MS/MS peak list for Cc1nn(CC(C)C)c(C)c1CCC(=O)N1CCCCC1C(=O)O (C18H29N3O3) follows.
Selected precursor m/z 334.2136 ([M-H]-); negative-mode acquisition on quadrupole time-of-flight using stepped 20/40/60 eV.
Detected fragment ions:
large, over 30%: 128.0719, 334.2133 | medium, 5 to 30%: 205.1361 | small, up to 5%: 126.0926, 290.2218, 152.0711
CCS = 195.4
